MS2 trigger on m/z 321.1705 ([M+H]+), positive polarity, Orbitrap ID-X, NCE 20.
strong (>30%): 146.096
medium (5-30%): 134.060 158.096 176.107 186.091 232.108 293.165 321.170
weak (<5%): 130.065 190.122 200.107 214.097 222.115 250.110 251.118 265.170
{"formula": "C19H20N4O", "fragments": "134.060 C8H8NO+", "smiles": "CCCc1c(C(=O)N(C)c2ccccc2)nnn1-c1ccccc1"}
